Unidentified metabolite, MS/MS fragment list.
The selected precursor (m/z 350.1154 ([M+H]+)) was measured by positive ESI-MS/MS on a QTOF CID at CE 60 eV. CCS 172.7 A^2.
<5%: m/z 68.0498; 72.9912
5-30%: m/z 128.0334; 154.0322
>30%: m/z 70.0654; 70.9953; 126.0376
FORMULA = C14H18F3N3O2S
GROUPS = amide; pyrrolidine; thiazole; trifluoromethyl
SMILES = C(=O)(Cc1csc(CC)n1)N1CCCC1C(=O)NCC(F)(F)F
